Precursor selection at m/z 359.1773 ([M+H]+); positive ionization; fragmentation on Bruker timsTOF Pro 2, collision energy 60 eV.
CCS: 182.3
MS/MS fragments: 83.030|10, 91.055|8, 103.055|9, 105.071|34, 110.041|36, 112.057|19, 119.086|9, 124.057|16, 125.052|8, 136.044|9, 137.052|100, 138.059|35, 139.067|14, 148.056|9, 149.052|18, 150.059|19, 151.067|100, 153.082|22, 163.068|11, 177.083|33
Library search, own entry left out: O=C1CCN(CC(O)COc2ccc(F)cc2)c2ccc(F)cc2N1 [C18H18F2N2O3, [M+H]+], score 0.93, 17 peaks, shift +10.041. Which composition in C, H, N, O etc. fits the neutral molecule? C20H23FN2O3. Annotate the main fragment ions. 177.083 C10H10FN2+; 151.067 C8H8FN2+; 138.059 C7H7FN2+; 137.052 C7H6FN2+; 110.041 C6H5FN+. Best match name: 5-[3-(2,4-dimethylphenoxy)-2-hydroxypropyl]-8-fluoro-2,3,4,5-tetrahydro-1H-1,5-benzodiazepin-2-one. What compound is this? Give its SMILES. Cc1ccc(OCC(O)CN2CCC(=O)Nc3cc(F)ccc32)c(C)c1.
